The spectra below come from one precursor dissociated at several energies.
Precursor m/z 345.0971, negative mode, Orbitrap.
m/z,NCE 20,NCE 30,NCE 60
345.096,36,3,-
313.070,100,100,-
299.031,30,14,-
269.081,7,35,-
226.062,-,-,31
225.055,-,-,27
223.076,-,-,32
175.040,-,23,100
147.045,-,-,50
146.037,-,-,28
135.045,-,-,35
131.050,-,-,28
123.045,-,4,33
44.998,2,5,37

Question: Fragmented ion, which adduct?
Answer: [M-H]-
Question: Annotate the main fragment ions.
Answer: 313.070 C17H13O6-, 269.081 C16H13O4-, 226.062 C14H10O3-, 225.055 C14H9O3-, 223.076 C15H11O2-, 147.045 C9H7O2-, 146.037 C9H6O2-, 135.045 C8H7O2-
Question: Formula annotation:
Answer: C18H18O7
Question: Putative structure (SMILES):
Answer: O1Cc2c(C)c(Oc3cc(C)cc(O)c3COC)c(O)c(O)c2C1=O
